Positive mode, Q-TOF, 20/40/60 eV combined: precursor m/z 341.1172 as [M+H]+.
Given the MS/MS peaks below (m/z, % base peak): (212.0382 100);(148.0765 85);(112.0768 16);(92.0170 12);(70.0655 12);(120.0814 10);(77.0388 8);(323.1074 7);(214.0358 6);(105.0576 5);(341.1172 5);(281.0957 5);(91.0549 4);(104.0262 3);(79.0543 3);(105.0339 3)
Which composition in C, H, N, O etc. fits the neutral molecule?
C15H20N2O5S
Molecular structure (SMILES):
CN(C)S(=O)(=O)c1ccc(C(=O)N(CCC(=O)O)C2CC2)cc1
